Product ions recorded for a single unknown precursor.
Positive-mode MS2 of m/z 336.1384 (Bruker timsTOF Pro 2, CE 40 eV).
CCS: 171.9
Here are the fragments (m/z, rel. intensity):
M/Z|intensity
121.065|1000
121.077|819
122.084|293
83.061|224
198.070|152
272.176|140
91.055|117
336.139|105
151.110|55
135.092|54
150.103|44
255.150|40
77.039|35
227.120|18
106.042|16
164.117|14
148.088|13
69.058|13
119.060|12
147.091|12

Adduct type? [M+H]+
Determine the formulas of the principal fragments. 122.084 C7H10N2+, 121.077 C7H9N2+, 121.065 C8H9O+
Q: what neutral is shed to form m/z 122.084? C9H12NO3S
Elemental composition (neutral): C16H21N3O3S
How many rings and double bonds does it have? 8
Which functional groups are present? methoxy; sulfonamide; benzene ring; imidazole
Resolved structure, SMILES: COc1cccc(CS(=O)(=O)NCC2CCn3ccnc3C2)c1
